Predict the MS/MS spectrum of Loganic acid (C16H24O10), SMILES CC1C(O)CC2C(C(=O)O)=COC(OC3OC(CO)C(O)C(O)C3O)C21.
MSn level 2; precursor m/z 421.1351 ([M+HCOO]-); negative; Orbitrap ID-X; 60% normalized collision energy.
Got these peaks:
strong (>30%): 59.0134 [C2H3O2-] 69.0342 [C4H5O-] 95.0498 [C6H7O-] 113.0241 [C5H5O3-] 71.0134 [C3H3O2-]
medium (5-30%): 89.0240 [C3H5O3-] 107.0498 [C7H7O-] 101.0240 [C4H5O3-] 151.0760 [C9H11O2-] 85.0291 [C4H5O2-] 99.0447 [C5H7O2-] 44.9978 [CHO2-] 169.0867 [C9H13O3-]
weak (<5%): 57.0342 [C3H5O-] 55.0186 [C3H3O-]
